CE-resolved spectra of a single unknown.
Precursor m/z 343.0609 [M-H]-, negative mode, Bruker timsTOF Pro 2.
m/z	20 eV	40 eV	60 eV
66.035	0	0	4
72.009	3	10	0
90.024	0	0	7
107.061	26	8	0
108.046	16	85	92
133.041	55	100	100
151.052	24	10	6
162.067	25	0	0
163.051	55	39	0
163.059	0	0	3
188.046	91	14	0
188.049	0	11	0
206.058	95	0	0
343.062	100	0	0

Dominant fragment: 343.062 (C16H12ClN4O3-) at low energy, 133.041 (C7H5N2O-) at high energy.
1. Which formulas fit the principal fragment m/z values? 163.051 C8H7N2O2-; 151.052 C7H7N2O2-; 133.041 C7H5N2O-; 108.046 C6H6NO-; 107.061 C6H7N2-
2. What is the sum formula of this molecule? C16H13ClN4O3
3. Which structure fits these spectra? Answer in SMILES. c1cc(Cl)ccc1-c1noc(CNC(=O)c2ccc(C)[nH]c2=O)n1
